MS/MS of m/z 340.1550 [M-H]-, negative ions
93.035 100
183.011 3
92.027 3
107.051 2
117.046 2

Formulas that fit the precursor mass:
C20H23NO4 (-1.3 ppm), C10H25Cl2N9 (+3.7 ppm), C11H22F3N7S (+3.9 ppm), C14H29Cl2N3O2 (-4.1 ppm); 22 CHNOPSFCl formulas within 5 ppm
What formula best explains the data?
C20H23NO4
Structure, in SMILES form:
C1(c2ccccc2)CN(CCOc2cccc(C(=O)O)c2)CC(C)O1
MS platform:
Orbitrap ID-X
Which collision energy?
NCE 60%
